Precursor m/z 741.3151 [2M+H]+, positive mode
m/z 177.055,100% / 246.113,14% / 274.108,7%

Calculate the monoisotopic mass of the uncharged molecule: 370.1529. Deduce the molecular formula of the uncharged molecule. C20H22N2O5. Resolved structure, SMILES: O=C(NCc1ccco1)C1CCCN1C(=O)c1ccc2c(c1)OCCCO2. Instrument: Bruker timsTOF Pro 2. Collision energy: 60 eV. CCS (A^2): 267.0.
